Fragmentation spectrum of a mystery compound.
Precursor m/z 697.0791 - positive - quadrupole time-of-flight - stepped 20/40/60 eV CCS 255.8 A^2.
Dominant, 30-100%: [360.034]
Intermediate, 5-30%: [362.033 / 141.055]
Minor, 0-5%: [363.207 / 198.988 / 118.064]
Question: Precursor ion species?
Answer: [2M+Na]+
Question: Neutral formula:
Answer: C15H15NO4S2
Question: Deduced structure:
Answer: Cc1cc(S(=O)(=O)N2c3ccccc3CC2C(=O)O)sc1C
Question: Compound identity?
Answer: 1-[(4,5-dimethylthiophen-2-yl)sulfonyl]-2,3-dihydro-1H-indole-2-carboxylic acid
